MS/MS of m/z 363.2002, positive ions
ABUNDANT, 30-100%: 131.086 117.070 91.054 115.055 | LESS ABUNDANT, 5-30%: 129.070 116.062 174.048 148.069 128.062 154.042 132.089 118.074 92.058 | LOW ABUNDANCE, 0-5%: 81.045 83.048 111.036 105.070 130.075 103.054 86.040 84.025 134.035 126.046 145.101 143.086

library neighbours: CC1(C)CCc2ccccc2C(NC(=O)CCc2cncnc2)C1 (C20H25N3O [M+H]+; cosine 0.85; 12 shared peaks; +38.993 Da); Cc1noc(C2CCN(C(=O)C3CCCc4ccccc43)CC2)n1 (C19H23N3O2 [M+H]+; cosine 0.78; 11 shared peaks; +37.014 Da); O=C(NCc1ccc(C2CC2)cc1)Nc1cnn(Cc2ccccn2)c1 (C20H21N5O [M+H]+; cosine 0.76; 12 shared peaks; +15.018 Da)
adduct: [M+H]+
candidate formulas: C17H29F2N2O2P (-1.5 ppm), C19H24F2N4O (+3.1 ppm), C11H26N10O2S (-8.7 ppm); 44 CHNOPSFCl formulas within 10 ppm
formula: C19H24F2N4O
fragments: 174.048 C6H6F2N3O+; 154.042 C6H5FN3O+; 148.069 C5H8F2N3+; 129.070 C10H9+; 117.070 C9H9+; 115.055 C9H7+; 91.054 C7H7+; 81.045 C4H5N2+
diagnostic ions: 91.054 = benzyl/tropylium
name: 3-[1-(2,2-difluoroethyl)-1H-pyrazol-3-yl]-1-[(4,4-dimethyl-1,2,3,4-tetrahydronaphthalen-1-yl)methyl]urea
smiles: CC1(C)CCC(CNC(=O)Nc2ccn(CC(F)F)n2)c2ccccc21
instrument: Bruker timsTOF Pro 2
collision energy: 60 eV
ccs: 181.8
